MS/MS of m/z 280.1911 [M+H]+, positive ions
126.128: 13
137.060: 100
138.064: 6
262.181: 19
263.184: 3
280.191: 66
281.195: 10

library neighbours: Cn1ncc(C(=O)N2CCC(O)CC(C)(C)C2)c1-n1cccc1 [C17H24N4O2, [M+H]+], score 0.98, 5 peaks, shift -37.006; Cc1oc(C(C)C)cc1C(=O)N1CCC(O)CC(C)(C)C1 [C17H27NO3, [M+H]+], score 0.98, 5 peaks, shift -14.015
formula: C16H25NO3
fragments: 262.181 C16H24NO2+; 137.060 C8H9O2+; 126.128 C8H16N+
smiles: C1N(C(=O)c2ccoc2CCC)CCC(O)CC1(C)C
instrument: Bruker timsTOF Pro 2
collision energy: 20 eV
ccs: 164.1
